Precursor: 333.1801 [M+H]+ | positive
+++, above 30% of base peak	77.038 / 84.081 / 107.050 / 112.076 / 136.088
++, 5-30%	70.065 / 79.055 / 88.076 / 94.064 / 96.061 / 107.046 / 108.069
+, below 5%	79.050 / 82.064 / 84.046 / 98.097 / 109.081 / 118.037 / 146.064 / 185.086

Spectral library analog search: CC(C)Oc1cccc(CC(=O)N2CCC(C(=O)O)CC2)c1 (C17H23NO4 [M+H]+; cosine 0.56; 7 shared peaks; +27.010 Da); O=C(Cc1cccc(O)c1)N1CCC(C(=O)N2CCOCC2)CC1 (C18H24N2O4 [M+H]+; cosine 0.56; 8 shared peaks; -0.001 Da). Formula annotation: C18H24N2O4. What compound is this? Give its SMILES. O=C(Cc1ccccc1O)N1CCC(C(=O)N2CCOCC2)CC1. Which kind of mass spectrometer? Bruker timsTOF Pro 2. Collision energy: 60 eV. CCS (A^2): 181.1.
